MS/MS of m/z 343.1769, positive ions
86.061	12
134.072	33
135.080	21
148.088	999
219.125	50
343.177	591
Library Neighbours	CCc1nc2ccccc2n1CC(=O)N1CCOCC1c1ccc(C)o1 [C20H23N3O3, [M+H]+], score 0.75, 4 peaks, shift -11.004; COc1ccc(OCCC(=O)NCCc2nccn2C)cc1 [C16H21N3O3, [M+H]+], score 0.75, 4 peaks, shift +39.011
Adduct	[M+H]+
Neutral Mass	342.1692
Formula	C18H22N4O3
Fragments	219.125 C11H15N4O+, 148.088 C8H10N3+, 134.072 C7H8N3+
Smiles	COc1ccccc1OCCNC(=O)CN1CCc2cncnc2C1
Instrument	Bruker timsTOF Pro 2
Collision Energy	20 eV
Ccs	178.1
